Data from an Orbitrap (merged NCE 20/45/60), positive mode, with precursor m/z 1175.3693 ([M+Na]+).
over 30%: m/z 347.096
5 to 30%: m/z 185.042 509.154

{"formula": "C42H72O36", "fragments": "185.042 C6H10NaO5+", "smiles": "OCC1OC(OC2(COC3(COC4(COC5(COC6(COC7(CO)OC(CO)C(O)C7O)OC(CO)C(O)C6O)OC(CO)C(O)C5O)OC(CO)C(O)C4O)OC(CO)C(O)C3O)OC(CO)C(O)C2O)C(O)C(O)C1O", "name": "1-Kestoheptaose"}
